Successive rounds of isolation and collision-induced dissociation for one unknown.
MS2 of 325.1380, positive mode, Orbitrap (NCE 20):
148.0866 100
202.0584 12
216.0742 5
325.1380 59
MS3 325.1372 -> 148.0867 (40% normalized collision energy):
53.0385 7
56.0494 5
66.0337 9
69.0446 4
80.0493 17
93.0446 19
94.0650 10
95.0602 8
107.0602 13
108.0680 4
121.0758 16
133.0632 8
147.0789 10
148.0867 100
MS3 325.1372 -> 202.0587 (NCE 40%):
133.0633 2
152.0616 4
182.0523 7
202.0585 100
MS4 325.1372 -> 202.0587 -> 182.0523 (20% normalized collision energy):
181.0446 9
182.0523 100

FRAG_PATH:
C14H16F3N6+ -(C6H6F3N3)-> C8H10N3+
C14H16F3N6+ -(C6H9N3)-> C8H7F3N3+ -(FH)-> C8H6F2N3+
Fragmented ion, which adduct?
[M+H]+
What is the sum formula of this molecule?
C14H15F3N6
Q: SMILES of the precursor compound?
Cc1ccc(N2CC(N(C)c3nccc(C(F)(F)F)n3)C2)nn1
Compound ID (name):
N-methyl-N-[1-(6-methylpyridazin-3-yl)azetidin-3-yl]-4-(trifluoromethyl)pyrimidin-2-amine
